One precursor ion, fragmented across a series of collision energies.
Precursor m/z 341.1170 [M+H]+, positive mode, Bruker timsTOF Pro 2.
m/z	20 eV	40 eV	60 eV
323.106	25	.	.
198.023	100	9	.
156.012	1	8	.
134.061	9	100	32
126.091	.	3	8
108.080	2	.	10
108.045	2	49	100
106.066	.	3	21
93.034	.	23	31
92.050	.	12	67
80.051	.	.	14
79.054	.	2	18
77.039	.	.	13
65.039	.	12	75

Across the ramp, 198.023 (C8H8NO3S+) is the base peak at the low end and 108.045 (C6H6NO+) at the high end.
Q: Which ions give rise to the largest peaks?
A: 323.106 C15H19N2O4S+; 198.023 C8H8NO3S+; 134.061 C8H8NO+; 108.045 C6H6NO+; 106.066 C7H8N+; 93.034 C6H5O+; 92.050 C6H6N+; 80.051 C5H6N+
Q: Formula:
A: C15H20N2O5S
Q: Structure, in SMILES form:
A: S(=O)(=O)(c1ccc(NC(C)=O)cc1)N1CCCC1CCC(=O)O
